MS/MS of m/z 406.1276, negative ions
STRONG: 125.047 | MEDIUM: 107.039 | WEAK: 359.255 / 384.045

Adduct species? [M+HCOO]-. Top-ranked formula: C17H20ClN5O2. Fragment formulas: 125.047 C4H5N4O-. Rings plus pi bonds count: 10. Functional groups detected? amide, benzene ring, piperidine, imidazole, aryl chloride. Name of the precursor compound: 5-amino-1-[1-(2-chloro-4-methylbenzoyl)piperidin-4-yl]-1H-imidazole-4-carboxamide. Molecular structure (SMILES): Cc1ccc(C(=O)N2CCC(n3cnc(C(N)=O)c3N)CC2)c(Cl)c1. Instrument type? Bruker timsTOF Pro 2. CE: 60 eV. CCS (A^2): 200.6.
